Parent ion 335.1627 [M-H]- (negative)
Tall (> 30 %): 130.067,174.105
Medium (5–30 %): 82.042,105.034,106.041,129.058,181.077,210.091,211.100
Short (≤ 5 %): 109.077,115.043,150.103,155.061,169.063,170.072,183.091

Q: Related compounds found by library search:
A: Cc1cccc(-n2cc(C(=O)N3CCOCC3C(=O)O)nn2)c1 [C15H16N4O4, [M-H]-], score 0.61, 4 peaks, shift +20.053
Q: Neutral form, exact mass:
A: 336.1699
Q: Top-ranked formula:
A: C18H20N6O
Q: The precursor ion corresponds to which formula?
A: C18H19N6O-
Q: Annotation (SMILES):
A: Cc1cccc(-n2cc(C(=O)Nc3ccnn3C3CCCC3)nn2)c1
Q: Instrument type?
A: Bruker timsTOF Pro 2
Q: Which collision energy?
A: 40 eV
Q: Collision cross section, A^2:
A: 194.0
